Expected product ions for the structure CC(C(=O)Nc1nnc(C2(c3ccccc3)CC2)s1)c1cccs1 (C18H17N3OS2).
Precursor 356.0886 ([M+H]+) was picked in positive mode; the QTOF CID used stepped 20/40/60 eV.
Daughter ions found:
peak_mz,Abundance,Ion
77.0385,5,C6H5+
91.0545,5,C7H7+
111.0266,38,C6H7S+
115.0546,11,C9H7+
117.0702,14,C9H9+
130.0654,5,
142.0654,3,
143.0733,11,
148.0220,5,
149.0423,4,
176.0532,8,
189.0359,23,
215.0150,10,C10H5N3OS+
218.0750,49,C11H12N3S+
244.0544,26,C12H10N3OS+
356.0894,100,C18H18N3OS2+
